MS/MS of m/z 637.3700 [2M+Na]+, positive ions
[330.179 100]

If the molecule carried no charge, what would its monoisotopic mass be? 307.1896
Which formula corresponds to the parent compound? C16H25N3O3
DBE: 6
Which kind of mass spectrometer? Bruker timsTOF Pro 2
Energy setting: 20/40/60 eV combined
Collision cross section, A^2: 261.8
